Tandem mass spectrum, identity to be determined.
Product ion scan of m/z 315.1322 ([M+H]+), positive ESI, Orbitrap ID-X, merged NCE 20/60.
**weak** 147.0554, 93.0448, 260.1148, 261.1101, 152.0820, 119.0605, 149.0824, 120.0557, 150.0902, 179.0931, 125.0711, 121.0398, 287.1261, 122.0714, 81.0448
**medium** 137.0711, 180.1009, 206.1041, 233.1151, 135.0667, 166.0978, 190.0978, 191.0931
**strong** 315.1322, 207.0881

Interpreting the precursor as [M+H]+ gives M = 315.1322 - 1.0073, i.e. 314.1249 Da.
Considering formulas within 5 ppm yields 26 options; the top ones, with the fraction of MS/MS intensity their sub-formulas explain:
C10H15FN8O3 -0.6 ppm, 97%
C11H19N6O3P -2.2 ppm, 96%
C12H19ClN6O2 -2.8 ppm, 89%
C13H14N8O2 +3.0 ppm, 100%
C13H22N4OS2 +4.5 ppm, 100%
Fragment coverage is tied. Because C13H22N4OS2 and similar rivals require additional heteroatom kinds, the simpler C13H14N8O2 is chosen (+3.0 ppm; RDBE 11).
Here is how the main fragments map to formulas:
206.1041 C9H12N5O+, loss of C4H3N3O
166.0978 C8H12N3O+, loss of C5H3N5O
152.0820 C7H10N3O+, loss of C6H5N5O
147.0554 C8H7N2O+, loss of C5H8N6O
135.0667 C6H7N4+, loss of C7H8N4O2
120.0557 C6H6N3+, loss of C7H9N5O2
119.0605 C7H7N2+, loss of C6H8N6O2
The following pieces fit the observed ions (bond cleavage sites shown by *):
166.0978 *c1cc(N2CCOCC2)ncn1
The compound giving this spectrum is Molidustat, C13H14N8O2, SMILES O=c1c(-n2ccnn2)c[nH]n1-c1cc(N2CCOCC2)ncn1.
Classification: Organic nitrogen compounds > Organonitrogen compounds > Amines
